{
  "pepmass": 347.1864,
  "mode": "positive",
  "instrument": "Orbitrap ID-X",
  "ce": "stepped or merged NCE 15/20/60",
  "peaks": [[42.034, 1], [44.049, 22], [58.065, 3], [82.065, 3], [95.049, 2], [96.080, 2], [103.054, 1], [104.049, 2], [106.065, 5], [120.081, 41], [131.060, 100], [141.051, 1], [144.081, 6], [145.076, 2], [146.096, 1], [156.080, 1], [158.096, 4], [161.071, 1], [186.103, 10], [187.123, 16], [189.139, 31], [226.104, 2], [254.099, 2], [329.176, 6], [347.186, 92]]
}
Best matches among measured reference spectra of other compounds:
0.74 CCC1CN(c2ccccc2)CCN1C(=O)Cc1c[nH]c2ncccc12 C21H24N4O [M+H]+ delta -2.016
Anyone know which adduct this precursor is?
[M+H]+
Chemical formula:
C21H22N4O
Parent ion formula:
C21H23N4O+
Which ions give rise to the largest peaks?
329.176 C21H21N4+, 189.139 C12H17N2+, 187.123 C12H15N2+, 186.103 C11H12N3+, 144.081 C10H10N+, 131.060 C8H7N2+, 120.081 C8H10N+, 44.049 C2H6N+
What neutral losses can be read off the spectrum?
H2O (water) to 329.176
Structure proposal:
O=C(Cc1ccc2[nH]ncc2c1)N1CC2CN(c3ccccc3)CC2C1
